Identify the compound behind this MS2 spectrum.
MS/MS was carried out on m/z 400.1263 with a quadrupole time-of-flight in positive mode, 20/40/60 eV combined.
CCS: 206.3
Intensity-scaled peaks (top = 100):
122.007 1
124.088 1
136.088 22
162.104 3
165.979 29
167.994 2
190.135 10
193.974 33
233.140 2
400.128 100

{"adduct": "[M+H]+", "neutral_mass": "399.1188", "formula": "C19H21N5OS2", "rdbe": "12", "smiles": "CCc1cc(N2CCC(NC(=O)c3cnc(-c4ccsc4)s3)CC2)ncn1"}
